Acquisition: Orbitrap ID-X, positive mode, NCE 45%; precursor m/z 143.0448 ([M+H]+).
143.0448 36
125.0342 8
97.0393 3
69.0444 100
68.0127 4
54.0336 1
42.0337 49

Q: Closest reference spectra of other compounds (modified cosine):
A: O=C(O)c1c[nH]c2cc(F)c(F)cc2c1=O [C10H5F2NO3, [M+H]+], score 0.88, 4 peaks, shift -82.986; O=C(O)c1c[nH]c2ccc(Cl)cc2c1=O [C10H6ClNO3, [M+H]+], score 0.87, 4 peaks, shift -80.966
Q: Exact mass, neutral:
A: 142.0378
Q: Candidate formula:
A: C5H6N2O3
Q: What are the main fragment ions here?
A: 125.0342 C5H5N2O2+, 69.0444 C3H5N2+, 68.0127 C3H2NO+
Q: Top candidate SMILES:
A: Cn1cc(C(=O)O)[nH]c1=O
